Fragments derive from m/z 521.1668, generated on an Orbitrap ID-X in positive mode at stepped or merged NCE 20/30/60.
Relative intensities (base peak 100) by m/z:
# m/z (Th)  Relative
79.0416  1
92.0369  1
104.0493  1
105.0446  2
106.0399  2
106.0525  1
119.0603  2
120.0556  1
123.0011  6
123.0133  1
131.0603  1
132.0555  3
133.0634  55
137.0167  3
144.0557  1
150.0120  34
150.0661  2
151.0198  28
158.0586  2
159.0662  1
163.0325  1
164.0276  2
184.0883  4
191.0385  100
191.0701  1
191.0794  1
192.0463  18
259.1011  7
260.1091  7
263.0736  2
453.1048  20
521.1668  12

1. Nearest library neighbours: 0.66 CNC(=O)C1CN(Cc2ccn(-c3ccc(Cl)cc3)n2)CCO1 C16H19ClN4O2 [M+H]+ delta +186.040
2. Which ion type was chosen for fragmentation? [M+H]+
3. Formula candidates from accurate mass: C17H26FN8O8P (0.0 ppm), C12H33Cl2F2N10O2PS (+0.7 ppm), C27H28N4O3S2 (-1.5 ppm); 251 CHNOPSFCl formulas within 5 ppm
4. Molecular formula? C27H28N4O3S2
5. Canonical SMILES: Cc1cc(OCc2nnc(SC3CCCC3)n2-c2cccnc2)ccc1-c1ccc(S(C)(=O)=O)cc1
